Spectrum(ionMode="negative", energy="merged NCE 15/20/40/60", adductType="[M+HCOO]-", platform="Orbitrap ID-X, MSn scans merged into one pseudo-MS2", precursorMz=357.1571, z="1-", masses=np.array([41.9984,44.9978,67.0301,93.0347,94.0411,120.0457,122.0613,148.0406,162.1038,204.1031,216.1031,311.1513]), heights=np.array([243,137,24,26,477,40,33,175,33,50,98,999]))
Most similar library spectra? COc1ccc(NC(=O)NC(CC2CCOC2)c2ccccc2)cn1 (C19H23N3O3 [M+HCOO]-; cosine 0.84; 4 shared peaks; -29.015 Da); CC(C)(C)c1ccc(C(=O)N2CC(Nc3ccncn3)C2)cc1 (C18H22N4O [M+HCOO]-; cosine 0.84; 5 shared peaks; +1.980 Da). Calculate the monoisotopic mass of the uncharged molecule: 312.1586. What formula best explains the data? C17H20N4O2. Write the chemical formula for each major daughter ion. 311.1513 C17H19N4O2-; 94.0411 C4H4N3-; 41.9984 CNO-. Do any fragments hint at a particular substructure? 41.9984 = cyanate. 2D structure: C1CC(C(=O)NCc2cccc(O)c2)CCN1c1cnccn1.
